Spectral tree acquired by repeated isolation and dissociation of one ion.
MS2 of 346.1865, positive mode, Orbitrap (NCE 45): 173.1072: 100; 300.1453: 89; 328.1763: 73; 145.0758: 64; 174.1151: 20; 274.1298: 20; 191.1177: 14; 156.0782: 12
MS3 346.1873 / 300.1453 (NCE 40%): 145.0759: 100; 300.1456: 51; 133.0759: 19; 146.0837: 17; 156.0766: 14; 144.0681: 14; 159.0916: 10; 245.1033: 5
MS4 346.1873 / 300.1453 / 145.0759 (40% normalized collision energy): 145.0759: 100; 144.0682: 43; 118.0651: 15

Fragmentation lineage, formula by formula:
C17H24N5O3+, minus C2H6O gives C15H18N5O2+, minus C6H9N3O2 gives C9H9N2+
1. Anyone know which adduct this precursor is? [M+H]+
2. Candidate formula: C17H23N5O3
3. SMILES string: C1(O)CCCN(c2cc(CNc3nc(OC)cc(OC)n3)ccn2)C1
